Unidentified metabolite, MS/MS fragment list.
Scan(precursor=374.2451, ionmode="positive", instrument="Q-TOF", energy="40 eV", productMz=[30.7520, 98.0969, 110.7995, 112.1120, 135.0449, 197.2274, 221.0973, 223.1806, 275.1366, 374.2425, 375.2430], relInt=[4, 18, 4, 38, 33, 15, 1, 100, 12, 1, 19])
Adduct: [M+H]+
Formula: C21H31N3O3
Groups: tertiary amine, urea, benzene ring, piperidine
Name: N-[(1,3-dioxaindan-4-yl)methyl]-3-[(4-methylpiperidin-1-yl)methyl]piperidine-1-carboxamide
Smiles: CC1CCN(CC2CCCN(C(=O)NCc3cccc4c3OCO4)C2)CC1
